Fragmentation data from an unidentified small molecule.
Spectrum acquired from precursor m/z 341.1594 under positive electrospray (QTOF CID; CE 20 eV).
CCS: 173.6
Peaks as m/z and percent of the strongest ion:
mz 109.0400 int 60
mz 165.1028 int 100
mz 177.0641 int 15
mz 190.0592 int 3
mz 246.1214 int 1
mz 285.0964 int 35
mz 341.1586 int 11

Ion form [M+H]+; neutral M computed as 341.1594 - 1.0073 = 340.1521.
Only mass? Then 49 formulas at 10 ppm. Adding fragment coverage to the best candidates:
C11H17FN10O2 +0.4 ppm, 84%
C16H19F3N4O +3.0 ppm, 99%
C14H16N10O +3.7 ppm, 100%
Fragments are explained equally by C16H19F3N4O and C14H16N10O; identified formula C16H19F3N4O (+3.0 ppm, RDBE 8).
Can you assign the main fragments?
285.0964 C12H12F3N4O+, loss of butene (C4H8)
177.0641 C7H8F3N2+, loss of C9H12N2O
165.1028 C9H13N2O+, loss of C7H7F3N2
109.0400 C5H5N2O+, loss of C11H15F3N2
Answer: 1-tert-butyl-5-methyl-N-(pyridin-2-yl)-N-(2,2,2-trifluoroethyl)-1H-pyrazole-3-carboxamide; C16H19F3N4O; Cc1cc(C(=O)N(CC(F)(F)F)c2ccccn2)nn1C(C)(C)C
